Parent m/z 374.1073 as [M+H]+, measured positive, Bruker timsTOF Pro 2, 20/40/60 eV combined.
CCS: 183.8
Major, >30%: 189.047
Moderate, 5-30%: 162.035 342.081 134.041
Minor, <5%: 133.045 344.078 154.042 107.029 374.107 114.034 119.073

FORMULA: C19H17ClFN3O2
SMILES: c1[nH]nc(-c2ccccc2F)c1C(=O)NCC(OC)c1cccc(Cl)c1
